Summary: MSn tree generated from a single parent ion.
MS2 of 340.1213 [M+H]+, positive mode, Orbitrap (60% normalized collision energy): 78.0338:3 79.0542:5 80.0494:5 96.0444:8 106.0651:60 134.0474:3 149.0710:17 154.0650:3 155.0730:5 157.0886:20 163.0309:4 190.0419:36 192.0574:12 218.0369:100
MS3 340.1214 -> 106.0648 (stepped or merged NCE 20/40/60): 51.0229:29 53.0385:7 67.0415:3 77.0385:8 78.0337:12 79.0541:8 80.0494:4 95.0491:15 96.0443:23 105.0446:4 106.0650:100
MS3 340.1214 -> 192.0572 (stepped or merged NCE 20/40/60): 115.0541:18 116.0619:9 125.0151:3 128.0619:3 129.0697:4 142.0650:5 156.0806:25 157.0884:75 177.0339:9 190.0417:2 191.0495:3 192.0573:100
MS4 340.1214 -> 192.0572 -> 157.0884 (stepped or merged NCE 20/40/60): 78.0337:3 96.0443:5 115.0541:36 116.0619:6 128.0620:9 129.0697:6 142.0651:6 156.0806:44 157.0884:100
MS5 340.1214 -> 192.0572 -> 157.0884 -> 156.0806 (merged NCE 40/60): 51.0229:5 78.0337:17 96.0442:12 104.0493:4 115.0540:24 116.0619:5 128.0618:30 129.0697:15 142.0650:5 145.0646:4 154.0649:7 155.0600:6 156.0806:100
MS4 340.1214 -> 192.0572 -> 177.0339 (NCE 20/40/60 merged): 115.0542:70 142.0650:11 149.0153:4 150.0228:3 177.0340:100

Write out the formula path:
C19H19ClN3O+ -(C12H11ClN2O)-> C7H8N+
C19H19ClN3O+ -(C8H8N2O)-> C11H11ClN+ -(Cl)-> C11H11N+ -(H)-> C11H10N+
C19H19ClN3O+ -(C8H8N2O)-> C11H11ClN+ -(CH3)-> C10H8ClN+
- Elemental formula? C19H18ClN3O
- What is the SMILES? CC(NC(=O)c1cc(-c2ccc(Cl)cc2)cn1C)c1cccnc1
- What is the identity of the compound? 4-(4-CHLOROPHENYL)-1-METHYL-N-[1-(PYRIDIN-3-YL)ETHYL]-1H-PYRROLE-2-CARBOXAMIDE
